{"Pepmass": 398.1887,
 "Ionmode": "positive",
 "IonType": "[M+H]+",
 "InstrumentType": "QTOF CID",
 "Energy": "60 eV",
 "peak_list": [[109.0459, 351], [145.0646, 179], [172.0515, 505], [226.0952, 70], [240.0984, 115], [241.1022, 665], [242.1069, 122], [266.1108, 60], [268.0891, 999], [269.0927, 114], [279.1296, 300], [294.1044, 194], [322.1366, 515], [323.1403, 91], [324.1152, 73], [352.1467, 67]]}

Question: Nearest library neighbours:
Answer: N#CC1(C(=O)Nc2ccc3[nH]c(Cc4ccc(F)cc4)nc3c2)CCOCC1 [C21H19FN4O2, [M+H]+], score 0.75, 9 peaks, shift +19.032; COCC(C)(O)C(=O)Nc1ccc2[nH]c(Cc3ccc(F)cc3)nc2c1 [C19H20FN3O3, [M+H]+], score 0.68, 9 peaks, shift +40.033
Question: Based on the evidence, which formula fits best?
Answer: C22H24FN3O3
Question: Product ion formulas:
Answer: 324.1152 C18H15FN3O2+; 322.1366 C19H17FN3O+; 294.1044 C17H13FN3O+; 268.0891 C15H11FN3O+; 109.0459 C7H6F+
Question: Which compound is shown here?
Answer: N-{2-[(4-fluorophenyl)methyl]-1H-1,3-benzodiazol-5-yl}-4-(methoxymethyl)oxane-4-carboxamide
Question: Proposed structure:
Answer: C1COCCC1(COC)C(=O)Nc1ccc2[nH]c(Cc3ccc(F)cc3)nc2c1
